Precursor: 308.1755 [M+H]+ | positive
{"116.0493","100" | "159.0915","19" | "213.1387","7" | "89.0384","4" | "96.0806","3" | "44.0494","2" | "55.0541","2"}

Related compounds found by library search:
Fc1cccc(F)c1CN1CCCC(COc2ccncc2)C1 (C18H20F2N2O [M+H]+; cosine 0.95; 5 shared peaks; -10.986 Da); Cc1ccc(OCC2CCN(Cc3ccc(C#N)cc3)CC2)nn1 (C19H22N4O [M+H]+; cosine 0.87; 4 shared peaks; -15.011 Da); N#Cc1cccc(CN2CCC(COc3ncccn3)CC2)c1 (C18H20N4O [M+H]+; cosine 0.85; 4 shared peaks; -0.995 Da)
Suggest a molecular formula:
C19H21N3O
State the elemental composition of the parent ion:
C19H22N3O+
Interpreted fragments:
213.1387 C14H17N2+, 159.0915 C10H11N2+, 116.0493 C8H6N+, 96.0806 C6H10N+, 89.0384 C7H5+
Which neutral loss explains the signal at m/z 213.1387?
C5H5NO
Structure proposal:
N#Cc1ccc(CN2CCCC(COc3ccncc3)C2)cc1
Which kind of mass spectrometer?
Orbitrap ID-X
Energy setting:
60% (normalized)
